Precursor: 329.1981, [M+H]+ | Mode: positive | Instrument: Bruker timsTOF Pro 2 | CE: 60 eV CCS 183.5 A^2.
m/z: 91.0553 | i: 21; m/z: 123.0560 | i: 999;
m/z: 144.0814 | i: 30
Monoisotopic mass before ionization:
328.1899
Best-fit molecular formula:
C18H24N4O2
Annotate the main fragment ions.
144.0814 C10H10N+; 123.0560 C6H7N2O+
Elucidated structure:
Cc1nn(C)cc1C(=O)NCC1OCCN(C)C1c1ccccc1
Known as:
1,3-dimethyl-N-{[(2S,3S)-4-methyl-3-phenylmorpholin-2-yl]methyl}-1H-pyrazole-4-carboxamide
